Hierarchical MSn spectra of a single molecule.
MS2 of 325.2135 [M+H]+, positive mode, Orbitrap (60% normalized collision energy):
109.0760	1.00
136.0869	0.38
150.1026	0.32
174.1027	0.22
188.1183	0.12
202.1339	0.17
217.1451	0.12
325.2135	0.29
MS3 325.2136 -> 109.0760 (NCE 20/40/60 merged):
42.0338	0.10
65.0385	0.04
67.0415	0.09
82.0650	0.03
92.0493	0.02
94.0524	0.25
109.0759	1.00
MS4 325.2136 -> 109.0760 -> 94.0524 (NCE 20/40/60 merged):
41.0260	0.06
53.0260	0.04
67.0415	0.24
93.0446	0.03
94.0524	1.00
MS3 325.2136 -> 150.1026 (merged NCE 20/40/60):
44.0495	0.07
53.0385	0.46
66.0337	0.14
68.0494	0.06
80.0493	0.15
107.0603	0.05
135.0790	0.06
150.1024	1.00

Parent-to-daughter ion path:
C18H25N6+ -(C12H16N4)-> C6H9N2+ -(CH3)-> C5H6N2+
C18H25N6+ -(C10H13N3)-> C8H12N3+
Formula: C18H24N6
Smiles: CCc1cc(N2CC3CN(c4ncnc(C)c4C)CC3C2)ncn1
